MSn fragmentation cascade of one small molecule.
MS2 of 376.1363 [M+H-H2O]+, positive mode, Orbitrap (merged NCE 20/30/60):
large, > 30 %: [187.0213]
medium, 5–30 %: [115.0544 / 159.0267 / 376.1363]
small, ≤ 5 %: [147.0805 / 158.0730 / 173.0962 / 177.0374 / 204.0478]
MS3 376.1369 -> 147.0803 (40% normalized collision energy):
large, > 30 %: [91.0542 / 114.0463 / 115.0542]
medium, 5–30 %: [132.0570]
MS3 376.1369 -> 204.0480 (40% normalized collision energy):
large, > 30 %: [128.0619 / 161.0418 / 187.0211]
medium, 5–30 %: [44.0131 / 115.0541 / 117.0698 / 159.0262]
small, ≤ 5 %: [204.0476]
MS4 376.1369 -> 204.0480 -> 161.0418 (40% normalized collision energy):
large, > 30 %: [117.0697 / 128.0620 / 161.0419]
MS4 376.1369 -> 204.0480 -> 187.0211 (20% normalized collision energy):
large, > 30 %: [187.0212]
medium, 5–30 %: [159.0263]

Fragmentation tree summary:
C23H22NO2S+ -(C13H11NOS)-> C10H11O+
C23H22NO2S+ -(C12H12O)-> C11H10NOS+ -(CHNO)-> C10H9S+
C23H22NO2S+ -(C12H12O)-> C11H10NOS+ -(H3N)-> C11H7OS+
Q: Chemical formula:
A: C23H23NO3S
Q: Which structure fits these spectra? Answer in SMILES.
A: COc1ccc2c(c1)CCCC2(O)CNC(=O)c1ccc(-c2ccsc2)cc1
